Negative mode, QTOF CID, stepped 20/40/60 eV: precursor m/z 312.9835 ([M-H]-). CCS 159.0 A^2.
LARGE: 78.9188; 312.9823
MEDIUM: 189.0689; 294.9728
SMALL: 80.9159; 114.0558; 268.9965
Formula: C11H11BrN2O4
Precursor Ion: C11H10BrN2O4-
Neutral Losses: H2O (water) to 294.9728
Smiles: O=C(O)CN(C(=O)c1c[nH]c(=O)c(Br)c1)C1CC1
